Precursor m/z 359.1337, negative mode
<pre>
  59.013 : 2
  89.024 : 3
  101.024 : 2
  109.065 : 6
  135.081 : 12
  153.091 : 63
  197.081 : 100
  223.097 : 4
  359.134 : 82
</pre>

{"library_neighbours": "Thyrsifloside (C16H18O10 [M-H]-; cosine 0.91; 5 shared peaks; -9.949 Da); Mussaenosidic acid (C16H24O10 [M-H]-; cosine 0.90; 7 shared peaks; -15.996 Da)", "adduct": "[M-H]-", "neutral_mass": "360.1420", "formula": "C16H24O9", "np_class": "Terpenoids / Monoterpenoids / Iridoids monoterpenoids", "smiles": "CC1CCC2C(C(=O)O)=COC(OC3OC(CO)C(O)C(O)C3O)C12", "name": "8-Epideoxyloganic acid", "reported_from": "Argylia radiata, Nepeta cataria, among others", "instrument": "Orbitrap ID-X", "collision_energy": "NCE 20"}
